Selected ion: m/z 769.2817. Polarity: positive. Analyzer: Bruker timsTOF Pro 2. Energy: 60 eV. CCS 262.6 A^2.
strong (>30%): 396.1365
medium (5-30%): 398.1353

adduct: [2M+Na]+
formula: C19H23N3O3S
